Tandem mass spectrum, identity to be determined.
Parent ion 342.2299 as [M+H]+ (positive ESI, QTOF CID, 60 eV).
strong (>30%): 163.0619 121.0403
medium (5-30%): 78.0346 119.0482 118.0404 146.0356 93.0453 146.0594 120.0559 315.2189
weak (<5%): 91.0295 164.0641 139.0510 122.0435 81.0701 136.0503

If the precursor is [M+H]+, then M = 342.2299 - 1.0073 = 341.2226 Da.
For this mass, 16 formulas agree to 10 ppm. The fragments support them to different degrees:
C16H28FN5O2 -0.2 ppm, 56%
C17H32N3O2P -1.7 ppm, 55%
C11H29ClFN9 +2.3 ppm, 67%
C19H27N5O +3.1 ppm, 96%
best_formula=C19H27N5O ppm_error=+3.1 rdbe=9
Peak-by-peak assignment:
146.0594 C9H8NO+, loss of C10H20N4
121.0403 C6H5N2O+, loss of C13H23N3
93.0453 C5H5N2+, loss of C14H23N3O
91.0295 C5H3N2+, loss of C14H25N3O
78.0346 C5H4N+, loss of C14H24N4O
Identified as CCC(C)(C)C1CCC(NC(=O)c2ccnc(-n3cncn3)c2)CC1 (molecular formula C19H27N5O).
